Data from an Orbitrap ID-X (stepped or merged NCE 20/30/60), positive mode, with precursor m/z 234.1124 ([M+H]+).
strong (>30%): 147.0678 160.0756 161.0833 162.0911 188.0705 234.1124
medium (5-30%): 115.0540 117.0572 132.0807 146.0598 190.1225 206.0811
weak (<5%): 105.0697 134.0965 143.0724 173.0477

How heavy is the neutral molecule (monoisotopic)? 233.1052
State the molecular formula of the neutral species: C13H15NO3
Compound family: Indolecarboxylic acids and derivatives
Known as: Mecarbinate
SMILES: c1(C)c(C(=O)OCC)c2cc(O)ccc2n1C
